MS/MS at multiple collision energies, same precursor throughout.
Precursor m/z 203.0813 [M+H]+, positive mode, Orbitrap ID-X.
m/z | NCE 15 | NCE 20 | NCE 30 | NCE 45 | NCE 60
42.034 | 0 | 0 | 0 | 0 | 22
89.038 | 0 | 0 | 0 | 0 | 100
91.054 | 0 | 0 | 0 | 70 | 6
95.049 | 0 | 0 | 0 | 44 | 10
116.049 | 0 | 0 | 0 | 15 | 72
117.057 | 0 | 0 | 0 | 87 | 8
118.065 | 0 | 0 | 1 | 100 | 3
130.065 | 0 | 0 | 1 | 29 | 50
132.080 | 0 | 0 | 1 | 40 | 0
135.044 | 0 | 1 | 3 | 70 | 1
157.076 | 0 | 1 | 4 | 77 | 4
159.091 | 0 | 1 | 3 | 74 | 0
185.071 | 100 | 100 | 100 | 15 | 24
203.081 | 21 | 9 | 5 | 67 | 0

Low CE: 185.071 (C11H9N2O+) most intense. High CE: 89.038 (C7H5+) most intense.
fragments	185.071 C11H9N2O+; 159.091 C10H11N2+; 157.076 C10H9N2+; 95.049 C6H7O+; 89.038 C7H5+
formula	C11H10N2O2
smiles	Cc1ccn(-c2ccccc2C(=O)O)n1
